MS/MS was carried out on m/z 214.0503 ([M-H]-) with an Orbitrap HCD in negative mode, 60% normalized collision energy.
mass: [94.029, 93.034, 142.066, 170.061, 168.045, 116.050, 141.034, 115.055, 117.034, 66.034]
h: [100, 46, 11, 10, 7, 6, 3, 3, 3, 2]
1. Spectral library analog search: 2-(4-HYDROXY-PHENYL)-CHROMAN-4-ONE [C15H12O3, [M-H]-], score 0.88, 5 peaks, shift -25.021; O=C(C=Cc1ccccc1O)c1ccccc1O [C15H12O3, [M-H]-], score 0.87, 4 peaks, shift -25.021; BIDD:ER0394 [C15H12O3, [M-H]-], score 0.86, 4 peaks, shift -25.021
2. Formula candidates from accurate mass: C6H10N5O2P (+1.7 ppm), C10H11F2NS (-2.1 ppm), C12H9NO3 (-3.1 ppm); 5 CHNOPSFCl formulas within 5 ppm
3. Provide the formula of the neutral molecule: C12H9NO3
4. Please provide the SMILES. O=C(O)c1ccncc1Oc1ccccc1
